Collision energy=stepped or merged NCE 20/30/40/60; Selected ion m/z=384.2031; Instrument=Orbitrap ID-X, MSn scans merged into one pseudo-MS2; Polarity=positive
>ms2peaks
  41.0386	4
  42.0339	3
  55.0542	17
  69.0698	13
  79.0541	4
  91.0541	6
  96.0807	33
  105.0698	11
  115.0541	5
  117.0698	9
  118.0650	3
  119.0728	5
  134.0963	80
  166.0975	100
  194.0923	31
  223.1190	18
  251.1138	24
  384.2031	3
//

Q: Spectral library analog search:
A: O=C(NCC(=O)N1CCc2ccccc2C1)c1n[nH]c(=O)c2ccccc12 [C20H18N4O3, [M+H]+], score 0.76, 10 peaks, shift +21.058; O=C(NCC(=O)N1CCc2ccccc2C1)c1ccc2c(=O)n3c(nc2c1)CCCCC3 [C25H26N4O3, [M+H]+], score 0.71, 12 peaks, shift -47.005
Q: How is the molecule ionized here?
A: [M+H]+
Q: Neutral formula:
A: C20H25N5O3
Q: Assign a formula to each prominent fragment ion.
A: 251.1138 C11H15N4O3+, 223.1190 C10H15N4O2+, 194.0923 C9H12N3O2+, 166.0975 C8H12N3O+, 134.0963 C9H12N+, 105.0698 C8H9+, 69.0698 C5H9+, 55.0542 C4H7+
Q: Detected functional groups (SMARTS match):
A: amide, benzene ring
Q: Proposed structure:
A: n12c(nn(CC(=O)NCC(=O)N3CCc4ccccc4C3)c1=O)CCCCC2
